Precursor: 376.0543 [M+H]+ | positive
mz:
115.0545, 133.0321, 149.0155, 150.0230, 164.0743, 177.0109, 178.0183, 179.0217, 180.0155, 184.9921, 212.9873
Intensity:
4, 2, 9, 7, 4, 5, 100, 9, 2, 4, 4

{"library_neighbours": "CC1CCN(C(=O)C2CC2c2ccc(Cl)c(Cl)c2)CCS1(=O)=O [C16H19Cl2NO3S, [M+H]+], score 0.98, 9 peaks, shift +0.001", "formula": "C16H19Cl2NO3S", "fragments": "212.9873 C10H7Cl2O+, 184.9921 C9H7Cl2+, 177.0109 C10H6ClO+, 164.0743 C6H14NO2S+, 149.0155 C9H6Cl+, 115.0545 C9H7+", "groups": "amide; sulfone; benzene ring; aryl chloride", "smiles": "CN(C(=O)C1CC1c1ccc(Cl)c(Cl)c1)C1CCS(=O)(=O)CC1", "instrument": "Bruker timsTOF Pro 2", "collision_energy": "40 eV", "ccs": "192.4"}
